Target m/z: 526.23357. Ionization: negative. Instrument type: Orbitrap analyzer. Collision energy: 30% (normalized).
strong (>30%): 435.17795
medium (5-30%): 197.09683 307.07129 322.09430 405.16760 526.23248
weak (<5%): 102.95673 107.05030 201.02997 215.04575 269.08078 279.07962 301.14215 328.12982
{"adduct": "[M-H]-", "precursor_ion": "C31H32N3O5-", "fragments": "435.17795 C24H25N3O5-; 307.07129 C17H11N2O4-; 197.09683 C14H13O-", "formula": "C31H33N3O5", "groups": "lactam, ketone, tertiary amine, benzene ring, pyridine, morpholine", "smiles": "c1cc(OCc2ccccc2)c(C)cc1C(O)=C1C(=O)C(=O)N(CCCN2CCOCC2)C1c1ccncc1"}
